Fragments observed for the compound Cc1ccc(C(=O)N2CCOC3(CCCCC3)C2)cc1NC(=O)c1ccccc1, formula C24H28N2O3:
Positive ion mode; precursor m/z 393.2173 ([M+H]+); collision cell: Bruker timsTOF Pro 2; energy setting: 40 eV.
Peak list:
# Faint
95.086
# Moderate
105.034	210.092
# Intense
238.087
CCS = 202.1
